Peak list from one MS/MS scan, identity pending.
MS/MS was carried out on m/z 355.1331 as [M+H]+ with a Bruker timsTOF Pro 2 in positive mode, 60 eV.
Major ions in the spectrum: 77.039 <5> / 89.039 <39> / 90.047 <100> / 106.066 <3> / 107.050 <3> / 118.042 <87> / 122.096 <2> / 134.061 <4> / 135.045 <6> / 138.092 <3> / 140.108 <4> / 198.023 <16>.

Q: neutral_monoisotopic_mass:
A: 354.1249
Q: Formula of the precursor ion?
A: C16H23N2O5S+
Q: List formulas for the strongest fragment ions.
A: 118.042 C8H6O+; 90.047 C7H6+; 89.039 C7H5+
Q: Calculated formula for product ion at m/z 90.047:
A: C7H6+
Q: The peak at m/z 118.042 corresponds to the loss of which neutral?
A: C8H17N2O4S
Q: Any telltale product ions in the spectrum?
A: 77.039 = phenyl
Q: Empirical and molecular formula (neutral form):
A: C16H22N2O5S
Q: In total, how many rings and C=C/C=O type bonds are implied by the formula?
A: 7
Q: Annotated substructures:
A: carboxylic acid; amide; sulfonamide; benzene ring; piperidine
Q: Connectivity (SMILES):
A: NS(=O)(=O)Cc1cccc(C(=O)N2CCCCC2CCC(=O)O)c1
